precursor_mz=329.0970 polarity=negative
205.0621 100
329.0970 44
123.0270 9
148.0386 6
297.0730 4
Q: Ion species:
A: [M-H]-
Q: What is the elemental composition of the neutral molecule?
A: C17H18N2O3S
Q: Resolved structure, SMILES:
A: CNC(=O)c1ccc(OC)c(NC(=O)c2sccc2C2CC2)c1
Q: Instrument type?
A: Bruker timsTOF Pro 2
Q: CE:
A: 20 eV
Q: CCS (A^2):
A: 182.9
